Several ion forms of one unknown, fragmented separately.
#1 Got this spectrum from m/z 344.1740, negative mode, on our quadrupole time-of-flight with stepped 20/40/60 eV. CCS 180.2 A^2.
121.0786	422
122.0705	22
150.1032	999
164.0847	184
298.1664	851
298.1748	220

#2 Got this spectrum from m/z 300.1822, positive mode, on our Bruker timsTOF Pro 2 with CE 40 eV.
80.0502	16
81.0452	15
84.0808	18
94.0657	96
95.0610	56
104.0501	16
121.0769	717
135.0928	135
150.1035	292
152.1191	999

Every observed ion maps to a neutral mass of 299.1758 from 344.1740 as [M+HCOO]-; 299.1749 from 300.1822 as [M+H]+.
State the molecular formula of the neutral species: C16H21N5O. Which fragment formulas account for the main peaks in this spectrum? from the [M+HCOO]- precursor, 298.1664 C16H20N5O-, 150.1032 C8H12N3-, 121.0786 C7H9N2-. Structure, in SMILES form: O=C(C1CCc2cn[nH]c2C1)N1CCC(c2c[nH]cn2)CC1. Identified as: 6-[4-(1H-imidazol-4-yl)piperidine-1-carbonyl]-4,5,6,7-tetrahydro-1H-indazole.
